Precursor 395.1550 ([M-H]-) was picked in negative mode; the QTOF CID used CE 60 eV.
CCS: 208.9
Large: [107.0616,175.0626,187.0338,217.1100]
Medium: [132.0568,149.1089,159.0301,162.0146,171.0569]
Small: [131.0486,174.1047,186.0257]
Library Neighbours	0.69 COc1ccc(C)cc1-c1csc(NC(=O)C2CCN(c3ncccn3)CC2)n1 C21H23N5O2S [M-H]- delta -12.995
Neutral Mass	396.1620
Candidate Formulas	C21H24N4O2S (+0.7 ppm), C11H22F2N10O2S (+1.7 ppm), C17H30Cl2F4O (+3.3 ppm); 119 CHNOPSFCl formulas within 10 ppm
Formula	C21H24N4O2S
Smiles	COc1ccc(C)cc1-c1csc(NC(=O)c2cnn(C(C)C)c2C2CC2)n1
Name	5-cyclopropyl-N-[4-(2-methoxy-5-methylphenyl)-1,3-thiazol-2-yl]-1-(propan-2-yl)-1H-pyrazole-4-carboxamide
